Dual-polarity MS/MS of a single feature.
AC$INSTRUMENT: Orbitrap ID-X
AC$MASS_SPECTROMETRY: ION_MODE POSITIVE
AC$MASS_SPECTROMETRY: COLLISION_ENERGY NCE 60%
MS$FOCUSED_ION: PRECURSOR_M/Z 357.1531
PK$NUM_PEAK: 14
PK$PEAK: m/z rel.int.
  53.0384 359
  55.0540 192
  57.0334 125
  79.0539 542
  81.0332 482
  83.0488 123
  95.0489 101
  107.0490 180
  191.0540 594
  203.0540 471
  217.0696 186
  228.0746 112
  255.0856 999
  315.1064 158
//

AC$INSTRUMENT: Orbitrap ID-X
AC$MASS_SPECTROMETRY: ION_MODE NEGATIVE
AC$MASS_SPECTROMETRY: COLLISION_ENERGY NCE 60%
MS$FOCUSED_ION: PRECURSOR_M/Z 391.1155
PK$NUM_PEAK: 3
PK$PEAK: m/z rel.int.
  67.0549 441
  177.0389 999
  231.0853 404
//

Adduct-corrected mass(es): 356.1458 from 357.1531 as [M+H]+, 356.1461 from 391.1155 as [M+Cl]-.
1. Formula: C16H19F3N4O2
2. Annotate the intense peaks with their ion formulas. from the [M+Cl]- precursor, 231.0853 C9H10F3N4-, 177.0389 C5H4F3N4-, 67.0549 C5H7-
3. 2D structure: c1(N2CCC2C)nc(N2CC3C(CC(=O)O)C3C2)cc(C(F)(F)F)n1
4. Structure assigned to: Ketohexokinase inhibitor 1
